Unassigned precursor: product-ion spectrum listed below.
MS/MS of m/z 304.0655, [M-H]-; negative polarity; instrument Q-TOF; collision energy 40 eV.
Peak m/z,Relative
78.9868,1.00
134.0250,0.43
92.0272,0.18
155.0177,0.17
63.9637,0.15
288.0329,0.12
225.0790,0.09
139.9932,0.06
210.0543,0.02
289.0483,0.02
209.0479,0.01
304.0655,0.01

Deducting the [M-H]- adduct from the precursor gives 304.0655 + 1.0073 = 305.0728 Da.
Candidate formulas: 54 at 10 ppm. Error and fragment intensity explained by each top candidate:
C14H13FN3O2P -0.5 ppm, 92%
C12H16FNO5S -1.8 ppm, 92%
C15H15NO4S +2.0 ppm, 92%
C11H14F2N3O3P -4.3 ppm, 92%
Both C15H15NO4S and C14H13FN3O2P annotate the same product ions, yet the formula is C15H15NO4S (+2.0 ppm, RDBE 9).
Annotated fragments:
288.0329 C14H10NO4S-, loss of CH4
225.0790 C14H11NO2-, loss of CH3O2S
155.0177 C7H7O2S-, loss of C8H7NO2
139.9932 C6H4O2S-, loss of C9H10NO2
134.0250 C7H4NO2-, loss of C8H10O2S
92.0272 C6H4O-, loss of C9H10NO3S
78.9868 CH3O2S-, loss of C14H11NO2
63.9637 O2S-, loss of C15H14NO2
Possible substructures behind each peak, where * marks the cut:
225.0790 *c1cccc(C(=O)Nc2cccc(OC)c2)c1
155.0177 *c1cccc(S(C)(=O)=O)c1
139.9932 *c1cccc(S(*)(=O)=O)c1
134.0250 *Oc1cccc(NC(*)=O)c1
The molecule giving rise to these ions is O=C(Nc1cccc(OC)c1)c1cccc(S(C)(=O)=O)c1 (C15H15NO4S).
